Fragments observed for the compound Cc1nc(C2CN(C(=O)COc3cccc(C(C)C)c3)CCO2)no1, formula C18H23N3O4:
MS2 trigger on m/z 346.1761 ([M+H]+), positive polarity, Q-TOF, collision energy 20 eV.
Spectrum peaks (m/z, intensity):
S above 30% of base peak: 140.0827 / 182.0933 / 304.1660 / 346.1769. M 5-30%: 86.0605 / 98.0610 / 128.0828 / 149.0972 / 170.0933 / 210.0888 / 234.1493 / 259.1455 / 262.1439 / 276.1707 / 318.1812. W below 5%: 107.0498 / 111.0561 / 113.0715 / 168.0778 / 304.1292.
CCS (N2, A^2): 186.2
